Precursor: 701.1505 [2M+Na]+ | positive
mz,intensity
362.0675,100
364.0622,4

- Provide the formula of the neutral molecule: C16H13N5O2S
- Instrument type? Bruker timsTOF Pro 2
- Energy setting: 20 eV
- CCS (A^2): 239.4
